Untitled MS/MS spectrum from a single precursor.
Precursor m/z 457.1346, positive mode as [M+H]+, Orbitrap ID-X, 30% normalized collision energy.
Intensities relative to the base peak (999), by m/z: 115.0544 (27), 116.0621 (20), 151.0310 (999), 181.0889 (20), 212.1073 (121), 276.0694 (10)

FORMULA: C24H25ClN2O3S
SMILES: COc1ccc(S(=O)(=O)Nc2ccccc2CN(C)CC=Cc2ccc(Cl)cc2)cc1
NAME: kn-92
